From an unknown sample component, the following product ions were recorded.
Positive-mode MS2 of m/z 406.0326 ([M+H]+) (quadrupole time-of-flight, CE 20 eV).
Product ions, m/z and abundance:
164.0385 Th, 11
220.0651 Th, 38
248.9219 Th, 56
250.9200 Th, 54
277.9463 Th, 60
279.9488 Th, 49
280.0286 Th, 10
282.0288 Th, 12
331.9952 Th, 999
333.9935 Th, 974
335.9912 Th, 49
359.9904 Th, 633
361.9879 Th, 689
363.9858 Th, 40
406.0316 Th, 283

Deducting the [M+H]+ adduct from the precursor gives 406.0326 - 1.0073 = 405.0253 Da.
The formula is C15H20BrNO5S (+1.9 ppm, RDBE 6).
Main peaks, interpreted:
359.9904 C13H15BrNO4S+, loss of ethanol (C2H6O)
331.9952 C12H15BrNO3S+, loss of C3H6O2 (methyl acetate or propionic acid)
248.9219 C7H6BrO3S+, loss of C8H15NO2
220.0651 C8H14NO4S+, loss of C7H7BrO
Parts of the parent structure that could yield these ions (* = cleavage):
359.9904 *C(=O)C1CCCN(S(=O)(=O)c2ccc(Br)c(OC)c2)C1
331.9952 *C1CCCN(S(=O)(=O)c2ccc(Br)c(OC)c2)C1
248.9219 *S(=O)(=O)c1ccc(Br)c(OC)c1
220.0651 *S(=O)(=O)N1CCCC(C(=O)OCC)C1
Record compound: ethyl 1-(4-bromo-3-methoxybenzenesulfonyl)piperidine-3-carboxylate [C15H20BrNO5S] CCOC(=O)C1CCCN(S(=O)(=O)c2ccc(Br)c(OC)c2)C1
